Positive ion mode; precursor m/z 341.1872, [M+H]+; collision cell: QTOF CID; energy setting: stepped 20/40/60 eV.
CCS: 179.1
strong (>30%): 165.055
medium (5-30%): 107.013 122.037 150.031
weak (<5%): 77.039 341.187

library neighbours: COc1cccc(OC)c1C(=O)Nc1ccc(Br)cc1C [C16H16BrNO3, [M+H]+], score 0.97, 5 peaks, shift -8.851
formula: C20H24N2O3
precursor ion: C20H25N2O3+
fragments: 165.055 C9H9O3+; 150.031 C8H6O3+; 122.037 C7H6O2+
smiles: C1CCC(Nc2ccccc2)CN1C(=O)c1c(OC)cccc1OC
